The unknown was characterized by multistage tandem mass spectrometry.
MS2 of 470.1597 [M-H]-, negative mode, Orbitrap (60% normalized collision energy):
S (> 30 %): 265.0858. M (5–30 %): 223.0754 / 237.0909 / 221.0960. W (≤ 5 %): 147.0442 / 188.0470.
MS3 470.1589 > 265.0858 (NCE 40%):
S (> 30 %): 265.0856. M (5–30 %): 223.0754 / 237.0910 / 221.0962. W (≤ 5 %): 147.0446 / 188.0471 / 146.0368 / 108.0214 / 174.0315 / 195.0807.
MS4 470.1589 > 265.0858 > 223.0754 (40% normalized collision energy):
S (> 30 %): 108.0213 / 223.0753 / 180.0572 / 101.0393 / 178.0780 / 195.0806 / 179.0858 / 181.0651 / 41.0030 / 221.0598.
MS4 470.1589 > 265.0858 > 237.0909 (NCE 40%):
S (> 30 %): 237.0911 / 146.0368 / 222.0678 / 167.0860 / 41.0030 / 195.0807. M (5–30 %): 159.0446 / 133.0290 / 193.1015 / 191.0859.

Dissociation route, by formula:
C28H24NO6- -(C11H11NO3)-> C17H13O3- -(C2H2O)-> C15H11O2-
C28H24NO6- -(C11H11NO3)-> C17H13O3- -(CO)-> C16H13O2-
formula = C28H25NO6
smiles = Cc1c(Cc2ccccc2)c(=O)oc2cc(OCC(=O)NC(Cc3ccccc3)C(=O)O)ccc12
